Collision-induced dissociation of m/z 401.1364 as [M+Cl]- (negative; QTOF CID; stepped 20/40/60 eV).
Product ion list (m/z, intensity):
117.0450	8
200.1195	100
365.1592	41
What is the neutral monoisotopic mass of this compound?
366.1667
Formula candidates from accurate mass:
C18H21F3N4O (+0.7 ppm), C16H26N6S2 (+2.6 ppm), C13H27F4N2O3P (-6.9 ppm); 67 CHNOPSFCl formulas within 10 ppm
Which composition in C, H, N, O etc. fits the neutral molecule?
C18H21F3N4O
Top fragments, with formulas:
365.1592 C18H20F3N4O-, 200.1195 C12H14N3-, 117.0450 C7H5N2-
Groups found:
urea; benzene ring; piperidine; imidazole; trifluoromethyl
Molecule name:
2-(1H-1,3-benzodiazol-2-yl)-N-[3-(trifluoromethyl)cyclobutyl]piperidine-1-carboxamide
Structure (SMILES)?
O=C(NC1CC(C(F)(F)F)C1)N1CCCCC1c1nc2ccccc2[nH]1
